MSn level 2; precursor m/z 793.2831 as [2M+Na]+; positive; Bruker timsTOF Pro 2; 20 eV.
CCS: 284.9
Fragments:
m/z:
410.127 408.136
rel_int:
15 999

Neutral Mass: 385.1460
Formula: C20H23N3O3S
